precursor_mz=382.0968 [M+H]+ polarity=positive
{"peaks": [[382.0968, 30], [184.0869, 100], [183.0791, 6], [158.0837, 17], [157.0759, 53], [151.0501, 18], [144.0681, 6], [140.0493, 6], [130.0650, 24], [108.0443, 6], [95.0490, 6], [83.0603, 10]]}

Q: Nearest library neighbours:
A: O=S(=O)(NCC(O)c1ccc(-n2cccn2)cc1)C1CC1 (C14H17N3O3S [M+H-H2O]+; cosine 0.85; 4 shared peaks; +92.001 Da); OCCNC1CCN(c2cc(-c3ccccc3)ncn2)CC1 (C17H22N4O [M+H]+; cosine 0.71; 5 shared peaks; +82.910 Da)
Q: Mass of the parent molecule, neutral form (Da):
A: 381.0896
Q: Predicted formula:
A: C18H15N5O3S
Q: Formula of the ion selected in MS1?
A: C18H16N5O3S+
Q: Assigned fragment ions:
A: 184.0869 C11H10N3+, 158.0837 C10H10N2+, 157.0759 C10H9N2+
Q: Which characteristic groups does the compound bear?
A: sulfonamide, benzene ring, imidazole, pyrazole
Q: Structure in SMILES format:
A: O=c1[nH]c2ccc(S(=O)(=O)N3Cc4cnn(-c5ccccc5)c4C3)cc2[nH]1
Q: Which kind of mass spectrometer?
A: Orbitrap ID-X, MSn scans merged into one pseudo-MS2
Q: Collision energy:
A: NCE 20/40/45/60 merged
